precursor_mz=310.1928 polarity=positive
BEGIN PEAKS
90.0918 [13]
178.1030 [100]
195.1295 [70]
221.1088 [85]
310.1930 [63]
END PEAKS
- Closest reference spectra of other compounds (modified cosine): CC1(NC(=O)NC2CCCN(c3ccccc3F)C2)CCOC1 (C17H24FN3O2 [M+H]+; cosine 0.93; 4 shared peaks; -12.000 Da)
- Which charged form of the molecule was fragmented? [M+H]+
- Formula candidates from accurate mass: C16H24FN3O2 (+0.9 ppm), C14H29FNO3P (-4.5 ppm), C14H23F4N3 (+8.8 ppm); 14 CHNOPSFCl formulas within 10 ppm
- Composition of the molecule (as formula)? C16H24FN3O2
- Note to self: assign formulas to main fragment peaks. 221.1088 C12H14FN2O+, 195.1295 C11H16FN2+, 178.1030 C11H13FN+
- Proposed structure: c1ccc(N2CCCC(NC(=O)NC(CC)CO)C2)cc1F
- So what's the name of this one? 1-[1-(3-fluorophenyl)piperidin-3-yl]-3-[(2S)-1-hydroxybutan-2-yl]urea
- Instrument: Bruker timsTOF Pro 2
- CE: 20 eV
- Collision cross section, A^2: 174.2
